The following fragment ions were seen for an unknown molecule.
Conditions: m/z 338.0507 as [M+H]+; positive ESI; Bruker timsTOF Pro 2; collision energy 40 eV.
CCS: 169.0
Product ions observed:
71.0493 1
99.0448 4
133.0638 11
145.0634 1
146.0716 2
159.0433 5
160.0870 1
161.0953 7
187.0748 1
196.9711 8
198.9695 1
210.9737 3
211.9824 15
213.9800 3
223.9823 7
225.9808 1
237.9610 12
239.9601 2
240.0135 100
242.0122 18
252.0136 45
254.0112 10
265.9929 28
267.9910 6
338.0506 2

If [M+H]+ is correct, the neutral compound is 338.0507 - 1.0073 = 337.0434 Da.
Allowing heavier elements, C14H16BrN3O2 fits at +2.5 ppm (RDBE 8).
Subformula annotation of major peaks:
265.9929 C10H9BrN3O+, loss of C4H8O
252.0136 C10H11BrN3+, loss of C4H6O2
240.0135 C9H11BrN3+, loss of C5H6O2
237.9610 C8H5BrN3O+, loss of C6H12O
223.9823 C8H7BrN3+, loss of C6H10O2
211.9824 C7H7BrN3+, loss of C7H10O2
196.9711 C7H6BrN2+, loss of C7H11NO2
The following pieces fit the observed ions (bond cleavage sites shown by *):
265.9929 *C(=O)Nc1nc2ccc(Br)cc2n1CC
240.0135 *Nc1nc2ccc(Br)cc2n1CC
237.9610 *C(=O)Nc1nc2ccc(Br)cc2n1*
223.9823 *Cn1c(N*)nc2ccc(Br)cc21
Identified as C(C)n1c(NC(=O)C2CCOC2)nc2ccc(Br)cc21 (molecular formula C14H16BrN3O2).
